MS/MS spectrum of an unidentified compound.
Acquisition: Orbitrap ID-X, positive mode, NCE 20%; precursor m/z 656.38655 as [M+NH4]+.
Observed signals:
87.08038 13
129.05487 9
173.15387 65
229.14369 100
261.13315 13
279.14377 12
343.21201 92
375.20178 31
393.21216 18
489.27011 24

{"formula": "C30H54O14", "smiles": "OC(COC(=O)C(OC(=O)C(OC(=O)C(OC(=O)C(O)C(C)CC)C(C)CC)C(C)CC)C(C)CC)C(O)C(O)C(O)CO"}
